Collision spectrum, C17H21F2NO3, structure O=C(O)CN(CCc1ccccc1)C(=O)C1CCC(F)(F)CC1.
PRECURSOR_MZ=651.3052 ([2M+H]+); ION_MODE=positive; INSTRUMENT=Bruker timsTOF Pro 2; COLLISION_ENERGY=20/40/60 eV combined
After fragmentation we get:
mz,intensity,formula
326.156,100,C17H22F2NO3+
306.150,66,C17H21FNO3+
180.104,43,
134.097,10,
79.055,6,
CCS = 232.6
